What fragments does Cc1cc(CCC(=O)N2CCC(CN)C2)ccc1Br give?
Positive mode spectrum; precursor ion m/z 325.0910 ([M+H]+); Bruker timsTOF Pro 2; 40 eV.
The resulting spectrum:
82.0656 | 0.03; 84.0817 | 0.84; 101.1082 | 0.73; 104.0641 | 0.02; 117.0709 | 0.04; 118.0782 | 0.26
182.9817 | 1.00; 196.9970 | 0.49
CCS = 161.9
